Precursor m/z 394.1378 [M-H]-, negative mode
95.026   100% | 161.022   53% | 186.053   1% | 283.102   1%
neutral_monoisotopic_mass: 395.1457
From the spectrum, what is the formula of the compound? C19H20F3N3O3
Q: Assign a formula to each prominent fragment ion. 161.022 C7H4F3O-
functional_groups: amide; benzene ring; trifluoromethyl
Can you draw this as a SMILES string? C1(Oc2cnccn2)CCC(NC(=O)COc2cccc(C(F)(F)F)c2)CC1
Molecule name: N-[4-(pyrazin-2-yloxy)cyclohexyl]-2-[3-(trifluoromethyl)phenoxy]acetamide
Which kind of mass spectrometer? Bruker timsTOF Pro 2
Which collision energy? 40 eV
CCS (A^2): 198.3
